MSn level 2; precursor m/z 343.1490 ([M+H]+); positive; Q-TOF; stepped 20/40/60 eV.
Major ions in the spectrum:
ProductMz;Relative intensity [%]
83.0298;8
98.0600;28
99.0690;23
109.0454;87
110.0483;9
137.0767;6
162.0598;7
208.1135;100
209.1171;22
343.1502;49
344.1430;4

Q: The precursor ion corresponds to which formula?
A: C16H24FN2O3S+
Q: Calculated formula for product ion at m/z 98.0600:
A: C5H8NO+
Q: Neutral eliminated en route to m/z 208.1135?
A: C4H9NO2S
Q: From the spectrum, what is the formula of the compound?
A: C16H23FN2O3S
Q: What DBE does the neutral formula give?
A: 6
Q: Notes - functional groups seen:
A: amide, tertiary amine, benzene ring, aryl fluoride
Q: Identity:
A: N-[2-(1,1-dioxo-1lambda6-thiomorpholin-4-yl)ethyl]-3-(2-fluorophenyl)-2-methylpropanamide
Q: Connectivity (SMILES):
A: CC(Cc1ccccc1F)C(=O)NCCN1CCS(=O)(=O)CC1
